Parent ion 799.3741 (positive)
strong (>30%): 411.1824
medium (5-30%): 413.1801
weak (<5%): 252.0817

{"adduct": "[2M+Na]+", "neutral_mass": "388.1933", "formula": "C20H28N4O2S", "rdbe": "9", "groups": "amide, tertiary amine, thioether, benzene ring, piperazine", "smiles": "CC(Sc1nnc(-c2ccc(C(C)(C)C)cc2)o1)C(=O)N1CCN(C)CC1", "instrument": "Bruker timsTOF Pro 2", "collision_energy": "40 eV", "ccs": "287.8"}
